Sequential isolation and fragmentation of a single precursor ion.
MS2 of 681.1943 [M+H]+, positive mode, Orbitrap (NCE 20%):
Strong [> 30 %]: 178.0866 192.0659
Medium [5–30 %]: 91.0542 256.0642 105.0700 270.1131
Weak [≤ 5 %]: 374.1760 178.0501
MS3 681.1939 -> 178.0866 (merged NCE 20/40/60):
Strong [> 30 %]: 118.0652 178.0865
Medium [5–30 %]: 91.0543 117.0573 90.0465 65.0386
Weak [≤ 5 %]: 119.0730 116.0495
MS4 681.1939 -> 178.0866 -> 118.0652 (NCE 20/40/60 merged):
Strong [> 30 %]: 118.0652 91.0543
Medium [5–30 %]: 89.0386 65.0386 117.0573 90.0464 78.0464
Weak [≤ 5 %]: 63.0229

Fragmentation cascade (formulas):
C34H37N2O9S2+ -(C24H25NO7S2)-> C10H12NO2+ -(C2H4O2)-> C8H8N+
Question: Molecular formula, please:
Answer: C34H36N2O9S2
Question: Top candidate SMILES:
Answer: COC(=O)CN(c1ccc(CN(c2ccc(OCc3ccc(C)cc3)c(C(=O)OC)c2)S(=O)(=O)Cc2ccccc2)cc1)S(C)(=O)=O
Question: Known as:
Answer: PTP1B-IN-2
